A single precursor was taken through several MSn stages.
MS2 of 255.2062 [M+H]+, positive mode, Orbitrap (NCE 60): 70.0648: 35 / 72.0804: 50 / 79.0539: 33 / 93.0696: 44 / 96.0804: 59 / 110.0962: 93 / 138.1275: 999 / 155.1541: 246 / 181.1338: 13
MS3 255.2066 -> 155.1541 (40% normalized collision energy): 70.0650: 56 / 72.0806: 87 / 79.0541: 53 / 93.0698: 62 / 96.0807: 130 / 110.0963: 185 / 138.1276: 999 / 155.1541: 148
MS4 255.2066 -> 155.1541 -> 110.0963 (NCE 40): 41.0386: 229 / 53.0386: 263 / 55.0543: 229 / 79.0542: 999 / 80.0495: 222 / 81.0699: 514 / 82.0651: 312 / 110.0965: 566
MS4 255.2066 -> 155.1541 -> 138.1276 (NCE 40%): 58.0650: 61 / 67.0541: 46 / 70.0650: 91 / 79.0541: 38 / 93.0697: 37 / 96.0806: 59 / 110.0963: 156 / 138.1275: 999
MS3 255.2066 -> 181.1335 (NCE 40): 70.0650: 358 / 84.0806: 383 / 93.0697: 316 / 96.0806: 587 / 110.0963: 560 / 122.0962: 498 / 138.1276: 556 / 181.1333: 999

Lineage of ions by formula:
C14H27N2O2+ -(C5H8O2)-> C9H19N2+ -(C2H7N)-> C7H12N+
C14H27N2O2+ -(C5H8O2)-> C9H19N2+ -(H3N)-> C9H16N+
C14H27N2O2+ -(C4H10O)-> C10H17N2O+
Question: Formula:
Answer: C14H26N2O2
Question: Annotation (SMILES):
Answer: CC(C)(C)OC(=O)N1CCCCC12CCCNC2
